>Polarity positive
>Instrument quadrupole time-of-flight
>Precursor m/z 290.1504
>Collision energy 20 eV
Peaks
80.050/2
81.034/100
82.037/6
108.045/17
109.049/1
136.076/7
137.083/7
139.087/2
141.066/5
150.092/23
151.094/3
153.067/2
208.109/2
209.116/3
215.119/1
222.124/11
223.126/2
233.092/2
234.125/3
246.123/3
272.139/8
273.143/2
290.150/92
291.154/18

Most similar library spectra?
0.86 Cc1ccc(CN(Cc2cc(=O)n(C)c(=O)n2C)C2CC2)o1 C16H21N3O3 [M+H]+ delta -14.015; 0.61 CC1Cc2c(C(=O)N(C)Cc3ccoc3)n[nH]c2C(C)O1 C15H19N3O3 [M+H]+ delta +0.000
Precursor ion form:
[M+H]+
Best-fit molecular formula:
C15H19N3O3
Which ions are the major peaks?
272.139 C15H18N3O2+; 222.124 C11H16N3O2+; 150.092 C9H12NO+; 108.045 C6H6NO+; 81.034 C5H5O+
List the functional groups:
tertiary amine, furan, pyrimidine
Can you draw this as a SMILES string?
n1(C)c(=O)cc(CN(Cc2ccco2)C2CC2)n(C)c1=O
